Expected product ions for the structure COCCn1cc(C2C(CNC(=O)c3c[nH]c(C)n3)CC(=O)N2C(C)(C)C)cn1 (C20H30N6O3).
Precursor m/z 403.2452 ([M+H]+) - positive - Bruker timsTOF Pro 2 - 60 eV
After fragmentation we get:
picco 81.0458 int. 6
picco 96.0452 int. 7
picco 104.0505 int. 7
picco 106.0659 int. 4
picco 109.0405 int. 100
picco 118.0660 int. 8
picco 119.0609 int. 13
picco 131.0615 int. 6
picco 132.0684 int. 7
picco 133.0772 int. 13
picco 145.0768 int. 25
picco 147.0574 int. 6
picco 161.0714 int. 5
picco 164.0831 int. 5
picco 165.1032 int. 12
picco 177.1034 int. 11
picco 178.1049 int. 6
picco 190.0982 int. 7
picco 222.1250 int. 10
Ion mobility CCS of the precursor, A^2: 200.8
